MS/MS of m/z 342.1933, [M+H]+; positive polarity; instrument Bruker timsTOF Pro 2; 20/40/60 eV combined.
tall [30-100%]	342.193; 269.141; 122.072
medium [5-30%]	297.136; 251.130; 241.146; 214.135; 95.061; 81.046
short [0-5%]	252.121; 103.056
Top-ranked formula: C18H23N5O2
Deduced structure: CNc1nc(C)cc(C(=O)NC(Cc2ccccc2)C(=O)N(C)C)n1
